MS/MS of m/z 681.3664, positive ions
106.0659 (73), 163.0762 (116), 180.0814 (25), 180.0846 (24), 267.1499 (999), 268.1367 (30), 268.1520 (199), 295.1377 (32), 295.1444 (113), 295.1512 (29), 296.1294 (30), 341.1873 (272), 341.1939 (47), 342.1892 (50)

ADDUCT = [2M+H]+
FORMULA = C20H24N2O3
SMILES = CCOC(=O)C(Nc1ccc(CC(=O)N(C)C)cc1)c1ccccc1
NAME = ethyl 2-({4-[(dimethylcarbamoyl)methyl]phenyl}amino)-2-phenylacetate
INSTRUMENT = Bruker timsTOF Pro 2
COLLISION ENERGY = 40 eV
CCS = 264.4
